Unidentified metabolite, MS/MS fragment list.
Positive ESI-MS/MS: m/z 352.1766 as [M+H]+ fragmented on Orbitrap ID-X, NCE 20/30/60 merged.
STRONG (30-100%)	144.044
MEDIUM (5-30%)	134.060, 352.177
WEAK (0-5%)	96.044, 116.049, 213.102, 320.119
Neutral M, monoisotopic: 351.1695. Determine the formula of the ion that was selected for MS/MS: C19H22N5O2+. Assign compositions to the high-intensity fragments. 144.044 C9H6NO+; 134.060 C8H8NO+. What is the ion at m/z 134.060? C8H8NO+. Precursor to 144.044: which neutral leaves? C10H16N4O. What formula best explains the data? C19H21N5O2. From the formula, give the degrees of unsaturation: 12. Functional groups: amide; benzene ring; indole; pyrrolidine. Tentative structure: c12ccc(C(=O)N3CCC(Oc4cncc(N(C)C)n4)C3)cc1cc[nH]2.
